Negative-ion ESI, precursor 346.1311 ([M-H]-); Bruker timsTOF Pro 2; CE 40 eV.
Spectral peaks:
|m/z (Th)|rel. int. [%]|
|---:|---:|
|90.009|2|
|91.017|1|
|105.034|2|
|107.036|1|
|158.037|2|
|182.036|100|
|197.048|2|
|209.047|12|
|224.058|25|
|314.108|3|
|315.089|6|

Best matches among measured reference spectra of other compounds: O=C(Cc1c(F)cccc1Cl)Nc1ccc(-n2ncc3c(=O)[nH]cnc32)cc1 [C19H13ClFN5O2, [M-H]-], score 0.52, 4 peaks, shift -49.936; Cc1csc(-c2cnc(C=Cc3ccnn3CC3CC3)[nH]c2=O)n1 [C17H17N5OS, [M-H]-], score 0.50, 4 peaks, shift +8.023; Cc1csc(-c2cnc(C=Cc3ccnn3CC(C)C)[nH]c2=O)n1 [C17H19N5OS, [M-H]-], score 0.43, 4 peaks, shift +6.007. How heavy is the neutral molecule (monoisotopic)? 347.1382. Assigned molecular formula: C19H17N5O2. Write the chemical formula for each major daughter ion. 315.089 C18H11N4O2-, 224.058 C11H6N5O-, 209.047 C11H5N4O-, 182.036 C10H4N3O-. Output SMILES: c1cc(-n2cc(C#N)c(N)n2)ccc1NC(=O)C(OC)c1ccccc1. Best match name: (2R)-N-[4-(3-amino-4-cyano-1H-pyrazol-1-yl)phenyl]-2-methoxy-2-phenylacetamide.
